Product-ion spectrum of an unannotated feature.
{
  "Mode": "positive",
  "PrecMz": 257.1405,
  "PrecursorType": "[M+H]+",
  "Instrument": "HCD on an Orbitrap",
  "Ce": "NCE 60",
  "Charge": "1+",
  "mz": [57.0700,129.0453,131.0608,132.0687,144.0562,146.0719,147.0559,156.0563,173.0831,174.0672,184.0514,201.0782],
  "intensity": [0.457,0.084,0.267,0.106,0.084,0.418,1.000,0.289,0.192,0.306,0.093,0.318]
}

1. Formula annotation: C14H16N4O
2. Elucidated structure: CC(C)(C)n1cc(-c2cccc3[nH]c(=O)[nH]c23)cn1
